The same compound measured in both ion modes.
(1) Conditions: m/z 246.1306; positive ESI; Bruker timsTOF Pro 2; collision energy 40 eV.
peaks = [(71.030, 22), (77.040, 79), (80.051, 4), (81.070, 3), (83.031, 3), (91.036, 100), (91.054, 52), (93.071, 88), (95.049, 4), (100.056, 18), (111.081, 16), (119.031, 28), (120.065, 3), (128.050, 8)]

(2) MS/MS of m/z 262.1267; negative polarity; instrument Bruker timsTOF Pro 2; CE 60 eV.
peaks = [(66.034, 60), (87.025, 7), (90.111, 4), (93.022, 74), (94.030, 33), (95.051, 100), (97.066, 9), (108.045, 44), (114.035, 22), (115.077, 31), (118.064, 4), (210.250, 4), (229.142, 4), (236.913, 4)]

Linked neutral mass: 263.1339 from 246.1306 as [M+H-H2O]+, 263.1340 from 262.1267 as [M-H]-
Which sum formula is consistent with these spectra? C12H19F2NO3. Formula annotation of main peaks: from the [M-H]- precursor, 108.045 C6H6NO-; 95.051 C6H7O-; 94.030 C5H4NO-; 93.022 C5H3NO-; 66.034 C4H4N-. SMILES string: CC(C)CC(CNC(=O)C1(C)CC1(F)F)C(=O)O.
